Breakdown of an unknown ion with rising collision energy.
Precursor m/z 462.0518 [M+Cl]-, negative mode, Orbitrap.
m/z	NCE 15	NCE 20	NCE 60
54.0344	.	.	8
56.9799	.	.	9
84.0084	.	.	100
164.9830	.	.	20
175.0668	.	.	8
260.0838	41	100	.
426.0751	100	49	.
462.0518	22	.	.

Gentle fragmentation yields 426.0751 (C21H17FN3O2S2-) as the main ion, while stronger fragmentation makes 84.0084 (C3H2NO2-) the main ion.
1. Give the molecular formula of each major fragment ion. 426.0751 C21H17FN3O2S2-; 260.0838 C13H11FN3O2-; 164.9830 C8H5S2-; 84.0084 C3H2NO2-
2. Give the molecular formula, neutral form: C21H18FN3O2S2
3. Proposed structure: c1ccc(-c2ccc(C(O)CNC(=O)c3cc(-c4ccc(F)cc4)nn3C)s2)s1
